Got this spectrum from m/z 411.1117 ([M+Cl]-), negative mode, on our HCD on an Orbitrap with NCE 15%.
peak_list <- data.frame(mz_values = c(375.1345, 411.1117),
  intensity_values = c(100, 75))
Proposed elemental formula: C22H20N2O4. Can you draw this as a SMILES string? O=C(Nc1cccc(NC(=O)C2C3CC4OC(=O)C2C4C3)c1)c1ccccc1.
